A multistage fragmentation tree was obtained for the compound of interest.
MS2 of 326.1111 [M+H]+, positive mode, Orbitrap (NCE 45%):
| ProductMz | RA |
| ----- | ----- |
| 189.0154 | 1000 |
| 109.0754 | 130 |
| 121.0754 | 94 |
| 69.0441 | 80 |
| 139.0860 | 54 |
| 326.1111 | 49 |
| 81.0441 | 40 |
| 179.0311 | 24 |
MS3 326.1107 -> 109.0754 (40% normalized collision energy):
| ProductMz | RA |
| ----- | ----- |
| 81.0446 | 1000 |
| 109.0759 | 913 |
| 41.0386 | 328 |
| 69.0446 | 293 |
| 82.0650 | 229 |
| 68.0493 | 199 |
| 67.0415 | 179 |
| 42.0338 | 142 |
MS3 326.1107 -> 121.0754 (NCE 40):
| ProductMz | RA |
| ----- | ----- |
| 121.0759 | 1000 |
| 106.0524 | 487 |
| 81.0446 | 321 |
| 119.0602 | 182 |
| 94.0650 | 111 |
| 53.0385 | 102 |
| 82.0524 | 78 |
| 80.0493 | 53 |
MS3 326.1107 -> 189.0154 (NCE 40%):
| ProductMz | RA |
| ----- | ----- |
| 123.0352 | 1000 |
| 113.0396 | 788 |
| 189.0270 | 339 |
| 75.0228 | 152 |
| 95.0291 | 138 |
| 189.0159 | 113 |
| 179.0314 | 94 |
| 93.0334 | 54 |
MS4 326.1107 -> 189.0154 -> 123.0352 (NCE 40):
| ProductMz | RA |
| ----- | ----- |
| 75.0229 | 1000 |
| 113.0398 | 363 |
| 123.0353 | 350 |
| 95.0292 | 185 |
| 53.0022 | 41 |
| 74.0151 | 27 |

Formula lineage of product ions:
C15H15F3N3O2+ -(C9H6F3NO2)-> C6H9N2+
C15H15F3N3O2+ -(C8H6F3NO2)-> C7H9N2+
C15H15F3N3O2+ -(C7H11N3)-> C8H4F3O2+
- Determine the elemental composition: C15H14F3N3O2
- Give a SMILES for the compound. O=C(c1cccc(OC(F)(F)F)c1)N1CC(Cn2ccnc2)C1
